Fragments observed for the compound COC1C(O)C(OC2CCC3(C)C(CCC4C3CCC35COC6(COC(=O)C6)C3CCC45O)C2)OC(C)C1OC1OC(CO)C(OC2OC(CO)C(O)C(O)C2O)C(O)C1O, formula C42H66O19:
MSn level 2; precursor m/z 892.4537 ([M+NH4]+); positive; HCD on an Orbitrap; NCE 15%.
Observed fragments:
5 to 30% at m/z 85.0282,111.0439,273.0971,325.1133,391.2477.
over 30% at m/z 129.0545,323.1339,373.2373.
